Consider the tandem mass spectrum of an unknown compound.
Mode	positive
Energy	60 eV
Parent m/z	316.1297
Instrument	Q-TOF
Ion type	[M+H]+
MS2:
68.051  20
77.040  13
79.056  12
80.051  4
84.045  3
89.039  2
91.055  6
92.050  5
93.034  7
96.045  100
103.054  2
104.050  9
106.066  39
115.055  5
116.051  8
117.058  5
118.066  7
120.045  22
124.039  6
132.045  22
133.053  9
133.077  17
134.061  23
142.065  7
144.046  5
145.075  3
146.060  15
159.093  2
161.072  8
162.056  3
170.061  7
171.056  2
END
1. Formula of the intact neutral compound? C16H17N3O4
2. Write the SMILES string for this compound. CNC(=O)C1CN(C(=O)c2oc(C)nc2C)c2ccccc2O1
